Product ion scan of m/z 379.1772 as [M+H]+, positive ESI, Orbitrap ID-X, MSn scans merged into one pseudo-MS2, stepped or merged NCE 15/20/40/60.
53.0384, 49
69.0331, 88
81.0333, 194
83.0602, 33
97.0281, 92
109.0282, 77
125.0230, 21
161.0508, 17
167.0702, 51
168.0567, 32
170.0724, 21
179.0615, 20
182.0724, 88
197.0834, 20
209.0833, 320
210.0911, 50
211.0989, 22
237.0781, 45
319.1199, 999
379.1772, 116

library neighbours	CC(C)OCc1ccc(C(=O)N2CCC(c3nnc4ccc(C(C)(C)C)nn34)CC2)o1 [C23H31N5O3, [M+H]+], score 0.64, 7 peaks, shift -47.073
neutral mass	378.1703
formula	C18H23FN4O4
fragments	319.1199 C15H16FN4O3+, 209.0833 C9H10FN4O+, 182.0724 C8H9FN3O+, 97.0281 C5H5O2+, 81.0333 C5H5O+
groups	amide; piperazine; furan; pyrimidine; aryl fluoride
smiles	O=c1[nH]c(N2CCN(C(=O)c3ccc(COC(C)C)o3)CC2)nc(C)c1F
